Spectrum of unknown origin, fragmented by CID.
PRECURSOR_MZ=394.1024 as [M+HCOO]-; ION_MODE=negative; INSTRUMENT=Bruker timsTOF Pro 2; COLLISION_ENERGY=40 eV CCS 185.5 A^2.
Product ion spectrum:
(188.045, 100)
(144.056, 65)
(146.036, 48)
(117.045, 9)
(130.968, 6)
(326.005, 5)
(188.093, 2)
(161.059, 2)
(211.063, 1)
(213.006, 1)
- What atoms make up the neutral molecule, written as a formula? C17H14F3N3O2
- Proper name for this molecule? 3-{2-hydroxy-3-[2-(trifluoromethyl)phenyl]propyl}-3H,4H-pyrido[3,4-d]pyrimidin-4-one
- SMILES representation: O=c1c2ccncc2ncn1CC(O)Cc1ccccc1C(F)(F)F
